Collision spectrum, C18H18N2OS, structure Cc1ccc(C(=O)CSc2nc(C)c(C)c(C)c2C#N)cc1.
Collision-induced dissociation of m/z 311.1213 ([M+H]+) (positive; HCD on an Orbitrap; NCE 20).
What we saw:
119.0486  0.12; 191.0634  0.04; 311.1211  1.00
